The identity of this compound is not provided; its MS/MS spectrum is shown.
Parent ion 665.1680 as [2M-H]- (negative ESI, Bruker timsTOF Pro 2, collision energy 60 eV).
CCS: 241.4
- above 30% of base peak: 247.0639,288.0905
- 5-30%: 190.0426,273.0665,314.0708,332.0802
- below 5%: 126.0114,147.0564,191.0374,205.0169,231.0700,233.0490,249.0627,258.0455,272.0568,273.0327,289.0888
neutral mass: 333.0880
formula: C16H16ClN3O3
rdbe: 10
groups: carboxylic acid, amide, benzene ring, pyrazole, aryl chloride
name: 2-{1-[1-(4-chlorophenyl)-3-methyl-1H-pyrazol-4-yl]-N-cyclopropylformamido}acetic acid
smiles: OC(=O)CN(C(=O)c1cn(-c2ccc(Cl)cc2)nc1C)C1CC1
